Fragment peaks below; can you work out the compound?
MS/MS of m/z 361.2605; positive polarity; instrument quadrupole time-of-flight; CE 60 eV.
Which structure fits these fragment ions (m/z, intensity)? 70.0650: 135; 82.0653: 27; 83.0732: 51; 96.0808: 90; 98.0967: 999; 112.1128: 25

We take [M+H]+, so the intact neutral weighs 361.2605 - 1.0073 = 360.2532 Da.
Accurate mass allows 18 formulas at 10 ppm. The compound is C20H32N4O2 (+1.9 ppm, 7 rings plus double bonds).
Can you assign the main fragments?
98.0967 C6H12N+, loss of C14H21N3O2
96.0808 C6H10N+, loss of C14H23N3O2
83.0732 C5H9N+, loss of C15H24N3O2
70.0650 C4H8N+, loss of C16H25N3O2
Interpreted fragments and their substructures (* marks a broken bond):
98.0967 *C1CCN(C)CC1
96.0808 *C1CCN(C)CC1
So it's CN1CCC(N2CCC(CCN(C)c3cccc(C(=O)O)n3)CC2)CC1, which fits C20H32N4O2.
